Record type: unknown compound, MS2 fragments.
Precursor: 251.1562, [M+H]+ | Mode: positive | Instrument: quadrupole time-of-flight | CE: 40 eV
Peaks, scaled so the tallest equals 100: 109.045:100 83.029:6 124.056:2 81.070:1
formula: C14H19FN2O
smiles: NC(=O)C1CCCCC1NCc1ccccc1F
